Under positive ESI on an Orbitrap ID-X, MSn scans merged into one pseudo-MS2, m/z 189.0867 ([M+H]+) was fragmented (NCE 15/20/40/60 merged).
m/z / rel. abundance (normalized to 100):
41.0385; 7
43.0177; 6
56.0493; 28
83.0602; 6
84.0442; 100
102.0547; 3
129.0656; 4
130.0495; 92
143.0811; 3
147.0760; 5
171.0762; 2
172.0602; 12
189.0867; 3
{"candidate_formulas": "C7H12N2O4 (-1.5 ppm)", "formula": "C7H12N2O4", "rdbe": "3", "class": "Amino acids, peptides, and analogues", "np_class": "Amino acids and Peptides; Small peptides; Dipeptides", "smiles": "CC(=O)NC(CCC(N)=O)C(=O)O", "name": "N-Acetyl-L-glutamine", "reported_from": "Caenorhabditis elegans"}
